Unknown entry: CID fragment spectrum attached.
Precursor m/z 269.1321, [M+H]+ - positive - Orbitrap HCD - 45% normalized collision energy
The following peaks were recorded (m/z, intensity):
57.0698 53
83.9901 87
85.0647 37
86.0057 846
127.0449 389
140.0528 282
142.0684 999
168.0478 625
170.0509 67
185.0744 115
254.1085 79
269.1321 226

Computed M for [M+H]+: 269.1321 - 1.0073 = 268.1248
5 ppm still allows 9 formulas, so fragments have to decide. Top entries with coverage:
C13H20N2O2S +1.0 ppm, 100%
C10H21FN2O3S -3.2 ppm, 65%
C8H21ClN6S +4.2 ppm, 67%
Assigning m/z 85.0647 as C5H9O+ works for C13H20N2O2S; the same peak has no subformula in C8H21ClN6S.
Most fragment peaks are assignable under C13H20N2O2S, so it is kept (+1.0 ppm, RDBE 5).
The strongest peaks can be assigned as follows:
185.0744 C8H13N2OS+, loss of C5H8O
168.0478 C8H10NOS+, loss of C5H11NO
142.0684 C7H12NS+, loss of C6H9NO2
140.0528 C7H10NS+, loss of C6H11NO2
127.0449 C6H9NS+, loss of C7H12NO2
86.0057 C3H4NS+, loss of C10H17NO2
83.9901 C3H2NS+, loss of C10H19NO2
Note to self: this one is CC(C)(C)c1ncc(C(=O)NCC2CCCO2)s1, C13H20N2O2S.
